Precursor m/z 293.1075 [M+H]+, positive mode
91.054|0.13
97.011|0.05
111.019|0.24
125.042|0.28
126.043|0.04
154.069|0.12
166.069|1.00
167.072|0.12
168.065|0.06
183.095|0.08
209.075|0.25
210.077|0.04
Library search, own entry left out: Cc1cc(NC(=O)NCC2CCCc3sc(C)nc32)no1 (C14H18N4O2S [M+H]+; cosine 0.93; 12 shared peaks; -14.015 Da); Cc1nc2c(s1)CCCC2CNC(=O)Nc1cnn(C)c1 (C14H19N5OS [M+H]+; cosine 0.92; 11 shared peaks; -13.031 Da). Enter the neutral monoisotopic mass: 292.0994. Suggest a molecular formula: C13H16N4O2S. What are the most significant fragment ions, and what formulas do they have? 209.075 C10H13N2OS+; 166.069 C9H12NS+; 154.069 C8H12NS+; 125.042 C7H9S+; 111.019 C4H3N2O2+. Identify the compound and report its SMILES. Cc1nc2c(s1)CCCC2CNC(=O)Nc1ccon1. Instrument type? Bruker timsTOF Pro 2. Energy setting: 40 eV. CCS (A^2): 164.4.
